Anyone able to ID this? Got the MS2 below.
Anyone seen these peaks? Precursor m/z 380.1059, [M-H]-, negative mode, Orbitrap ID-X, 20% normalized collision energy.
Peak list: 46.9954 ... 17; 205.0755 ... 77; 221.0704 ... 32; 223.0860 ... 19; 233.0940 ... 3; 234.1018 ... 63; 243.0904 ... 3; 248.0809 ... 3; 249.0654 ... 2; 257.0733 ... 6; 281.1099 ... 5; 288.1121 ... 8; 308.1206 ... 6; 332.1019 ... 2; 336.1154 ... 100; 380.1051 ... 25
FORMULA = C20H19N3O3S
GROUPS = carboxylic acid, amide, thioether, benzene ring, pyridine
SMILES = CSCCC(NC(=O)c1cc(-c2ccccn2)nc2ccccc12)C(=O)O
